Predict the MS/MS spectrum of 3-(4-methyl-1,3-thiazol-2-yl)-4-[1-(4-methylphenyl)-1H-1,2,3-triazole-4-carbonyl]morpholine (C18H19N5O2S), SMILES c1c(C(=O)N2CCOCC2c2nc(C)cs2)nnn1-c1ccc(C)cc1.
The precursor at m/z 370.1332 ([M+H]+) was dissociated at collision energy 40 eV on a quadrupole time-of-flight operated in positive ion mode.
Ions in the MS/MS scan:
m/z 130.0655 intensiteit 23; m/z 140.0167 intensiteit 13; m/z 142.0324 intensiteit 11; m/z 144.0812 intensiteit 11; m/z 158.0603 intensiteit 100; m/z 160.0760 intensiteit 31; m/z 185.0713 intensiteit 30; m/z 257.0745 intensiteit 48
Ion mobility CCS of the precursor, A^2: 189.8
